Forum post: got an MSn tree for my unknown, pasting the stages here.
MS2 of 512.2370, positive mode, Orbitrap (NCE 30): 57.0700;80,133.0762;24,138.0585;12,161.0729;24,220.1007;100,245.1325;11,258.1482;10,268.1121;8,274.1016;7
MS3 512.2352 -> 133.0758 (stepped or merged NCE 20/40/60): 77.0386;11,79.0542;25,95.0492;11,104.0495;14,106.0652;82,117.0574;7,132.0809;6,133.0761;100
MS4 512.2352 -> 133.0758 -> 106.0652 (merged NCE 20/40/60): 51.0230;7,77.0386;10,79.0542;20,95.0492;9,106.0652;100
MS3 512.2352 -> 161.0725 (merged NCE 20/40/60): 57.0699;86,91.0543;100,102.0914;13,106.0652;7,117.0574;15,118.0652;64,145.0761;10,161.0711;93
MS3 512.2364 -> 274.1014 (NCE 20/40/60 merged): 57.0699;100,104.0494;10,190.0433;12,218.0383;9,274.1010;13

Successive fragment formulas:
C23H38N5O4S2+ -(C9H22N2O3S)-> C14H16N3OS+
Q: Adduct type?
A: [M+H]+
Q: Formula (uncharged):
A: C23H37N5O4S2
Q: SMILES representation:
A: CCNCCS(=O)(=O)NCC1(c2ccccc2)SC(NC(=O)C(C)(C)C)=NN1C(=O)C(C)(C)C
Q: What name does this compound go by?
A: Litronesib
